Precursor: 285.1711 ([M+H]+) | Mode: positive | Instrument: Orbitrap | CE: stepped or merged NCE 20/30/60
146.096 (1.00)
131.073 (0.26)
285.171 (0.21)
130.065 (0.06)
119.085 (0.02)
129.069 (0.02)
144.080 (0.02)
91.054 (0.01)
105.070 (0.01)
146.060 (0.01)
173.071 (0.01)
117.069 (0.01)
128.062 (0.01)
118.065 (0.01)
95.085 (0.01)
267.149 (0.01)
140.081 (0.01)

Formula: C16H20N4O
Fragments: 146.096 C10H12N+; 131.073 C9H9N+; 130.065 C9H8N+
Groups: aniline nitrogen, benzene ring
Smiles: Cc1ccc2c(c1)N(Cc1nnc3n1CCOCC3)CC2
